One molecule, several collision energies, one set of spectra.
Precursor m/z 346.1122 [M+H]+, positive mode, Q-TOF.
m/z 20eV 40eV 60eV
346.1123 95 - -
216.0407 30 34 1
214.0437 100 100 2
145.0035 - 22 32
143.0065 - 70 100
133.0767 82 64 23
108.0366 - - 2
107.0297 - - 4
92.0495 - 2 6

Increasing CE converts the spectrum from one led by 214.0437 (C10H10ClFNO+) to one led by 143.0065 (C7H5ClF+).
Note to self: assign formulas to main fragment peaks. 214.0437 C10H10ClFNO+; 143.0065 C7H5ClF+
Which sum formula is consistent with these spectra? C18H17ClFN3O
Assigned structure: Cc1nc2ccccc2n1CCNC(=O)Cc1c(F)cccc1Cl
